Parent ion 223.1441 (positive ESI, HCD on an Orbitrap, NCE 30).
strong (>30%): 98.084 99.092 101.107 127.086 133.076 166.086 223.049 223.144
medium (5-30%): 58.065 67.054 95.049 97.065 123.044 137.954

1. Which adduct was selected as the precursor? [M+H-H2O]+
2. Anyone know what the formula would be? C12H20N2O3
3. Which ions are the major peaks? 166.086 C9H12NO2+; 127.086 C6H11N2O+; 101.107 C5H13N2+; 99.092 C5H11N2+; 98.084 C5H10N2+
4. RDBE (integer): 4
5. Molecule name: (1R,3R)-2,2-dimethyl-3-(4-methylpiperazine-1-carbonyl)cyclopropane-1-carboxylic acid
6. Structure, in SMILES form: CN1CCN(C(=O)C2C(C(=O)O)C2(C)C)CC1
